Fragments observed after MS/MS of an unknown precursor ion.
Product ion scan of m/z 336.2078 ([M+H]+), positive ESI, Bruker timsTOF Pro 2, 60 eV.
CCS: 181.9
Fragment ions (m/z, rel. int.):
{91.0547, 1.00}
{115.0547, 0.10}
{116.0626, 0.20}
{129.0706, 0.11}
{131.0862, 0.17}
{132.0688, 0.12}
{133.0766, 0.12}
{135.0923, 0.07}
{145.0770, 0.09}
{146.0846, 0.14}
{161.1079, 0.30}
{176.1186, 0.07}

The [M+H]+ assignment implies a neutral mass of 336.2078 - 1.0073 = 335.2005 Da.
Formula: C21H25N3O, +2.3 ppm, RDBE 11 (one of 19 candidates at 10 ppm).
Key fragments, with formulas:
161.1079 C10H13N2+, loss of C11H13NO
146.0846 C9H10N2+, loss of C12H16NO
133.0766 C8H9N2+, loss of C13H17NO
132.0688 C8H8N2+, loss of C13H18NO
131.0862 C10H11+, loss of C11H15N3O
116.0626 C9H8+, loss of C12H18N3O
91.0547 C7H7+, loss of C14H19N3O; benzyl/tropylium
Assign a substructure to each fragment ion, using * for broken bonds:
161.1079 *CCC(CC*)c1nccc(C)n1
131.0862 *C(CC=C)c1ccccc1
91.0547 *C(*)c1ccccc1
Final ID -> C=CCC(C(=O)N1CCC(c2nccc(C)n2)CC1)c1ccccc1 | C21H25N3O
